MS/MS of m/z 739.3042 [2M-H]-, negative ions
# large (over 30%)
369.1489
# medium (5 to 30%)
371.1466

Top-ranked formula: C20H23ClN4O
Exercise: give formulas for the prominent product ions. 369.1489 C20H22ClN4O-
Instrument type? Bruker timsTOF Pro 2
Which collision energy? 20 eV
Collision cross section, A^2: 261.5
